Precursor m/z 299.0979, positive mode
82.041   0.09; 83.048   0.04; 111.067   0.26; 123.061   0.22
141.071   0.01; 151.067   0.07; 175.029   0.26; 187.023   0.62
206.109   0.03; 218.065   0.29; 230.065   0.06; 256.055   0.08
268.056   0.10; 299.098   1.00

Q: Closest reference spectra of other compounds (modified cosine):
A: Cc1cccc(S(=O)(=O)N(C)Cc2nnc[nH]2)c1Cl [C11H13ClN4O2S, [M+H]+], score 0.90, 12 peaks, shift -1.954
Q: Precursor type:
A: [M+H]+
Q: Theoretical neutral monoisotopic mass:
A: 298.0900
Q: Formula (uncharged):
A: C12H15FN4O2S
Q: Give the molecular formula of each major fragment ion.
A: 218.065 C9H13FNO2S+, 187.023 C8H8FO2S+, 111.067 C4H7N4+
Q: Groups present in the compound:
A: sulfonamide; benzene ring; aryl fluoride
Q: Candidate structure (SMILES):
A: Cc1cc(S(=O)(=O)N(C)Cc2nnc[nH]2)cc(C)c1F
Q: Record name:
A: 4-fluoro-N,3,5-trimethyl-N-[(4H-1,2,4-triazol-3-yl)methyl]benzene-1-sulfonamide
Q: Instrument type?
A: Bruker timsTOF Pro 2
Q: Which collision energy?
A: 20 eV
Q: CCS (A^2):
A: 172.4
